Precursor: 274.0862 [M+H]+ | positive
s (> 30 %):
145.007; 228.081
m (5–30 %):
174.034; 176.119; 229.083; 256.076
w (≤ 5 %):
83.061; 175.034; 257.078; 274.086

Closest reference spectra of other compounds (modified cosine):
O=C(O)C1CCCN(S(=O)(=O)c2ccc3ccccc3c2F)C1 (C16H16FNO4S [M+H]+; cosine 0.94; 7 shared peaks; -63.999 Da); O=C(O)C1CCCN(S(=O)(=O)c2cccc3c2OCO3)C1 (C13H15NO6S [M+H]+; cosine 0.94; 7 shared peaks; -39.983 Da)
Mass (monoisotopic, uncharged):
273.0783
Candidate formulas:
C10H15N3O4S (+2.2 ppm), C7H14ClF2N5O2 (-5.4 ppm), C12H16ClNO4 (+7.8 ppm), C10H18ClF2NOS (+8.6 ppm), C16H10F3N (+8.8 ppm); 36 CHNOPSFCl formulas within 10 ppm
What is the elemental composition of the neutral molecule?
C10H15N3O4S
What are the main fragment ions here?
228.081 C9H14N3O2S+; 174.034 C5H8N3O2S+; 145.007 C4H5N2O2S+
What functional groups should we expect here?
carboxylic acid; sulfonamide; piperidine; pyrazole
Deduced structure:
C1CCC(C(=O)O)CN1S(=O)(=O)c1cnn(C)c1
Which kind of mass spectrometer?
Bruker timsTOF Pro 2
CE:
20 eV
CCS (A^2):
154.9
